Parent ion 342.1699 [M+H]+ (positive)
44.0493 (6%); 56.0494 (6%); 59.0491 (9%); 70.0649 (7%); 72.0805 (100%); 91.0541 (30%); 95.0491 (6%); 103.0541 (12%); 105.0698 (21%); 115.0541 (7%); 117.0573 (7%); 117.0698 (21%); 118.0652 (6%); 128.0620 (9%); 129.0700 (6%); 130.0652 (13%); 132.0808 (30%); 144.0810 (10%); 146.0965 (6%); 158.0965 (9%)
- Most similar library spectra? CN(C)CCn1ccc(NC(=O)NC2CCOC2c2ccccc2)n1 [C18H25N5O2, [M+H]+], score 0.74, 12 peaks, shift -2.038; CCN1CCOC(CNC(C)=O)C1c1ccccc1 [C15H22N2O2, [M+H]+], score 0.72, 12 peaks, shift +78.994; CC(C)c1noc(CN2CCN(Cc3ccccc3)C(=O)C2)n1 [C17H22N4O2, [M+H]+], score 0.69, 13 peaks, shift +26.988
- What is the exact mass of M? 341.1627
- Candidate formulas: C20H23NO4 (-0.2 ppm), C15H23F4NO3 (+3.6 ppm), C13H20F5N5 (-3.7 ppm), C21H19N5 (-4.2 ppm); 22 CHNOPSFCl formulas within 5 ppm
- Formula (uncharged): C20H23NO4
- Interpreted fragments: 132.0808 C9H10N+; 117.0698 C9H9+; 105.0698 C8H9+; 91.0541 C7H7+; 72.0805 C4H10N+
- Which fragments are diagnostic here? 91.0541 = benzyl/tropylium
- SMILES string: CC1CN(CCOc2cccc(C(=O)O)c2)CC(c2ccccc2)O1
- Which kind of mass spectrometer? Orbitrap ID-X
- Which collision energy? 60% (normalized)
